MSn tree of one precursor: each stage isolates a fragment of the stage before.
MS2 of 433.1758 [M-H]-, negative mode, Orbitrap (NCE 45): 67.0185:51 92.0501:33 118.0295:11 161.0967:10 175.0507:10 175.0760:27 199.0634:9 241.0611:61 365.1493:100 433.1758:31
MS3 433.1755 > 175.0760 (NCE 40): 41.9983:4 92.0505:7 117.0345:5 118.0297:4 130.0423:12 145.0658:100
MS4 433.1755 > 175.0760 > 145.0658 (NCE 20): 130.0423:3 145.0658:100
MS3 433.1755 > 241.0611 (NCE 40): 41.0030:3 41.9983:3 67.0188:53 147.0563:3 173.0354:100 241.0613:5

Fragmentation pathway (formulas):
C25H25N2O5- -(C14H14N2O3)-> C11H11O2- -(CH2O)-> C10H9O-
C25H25N2O5- -(C12H16O2)-> C13H9N2O3-
Question: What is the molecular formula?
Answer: C25H26N2O5
Question: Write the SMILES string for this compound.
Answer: COc1ccc(C2(CNC(=O)c3ccc(NC(=O)c4ccco4)cc3)CCOCC2)cc1
Question: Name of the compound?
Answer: JW 55
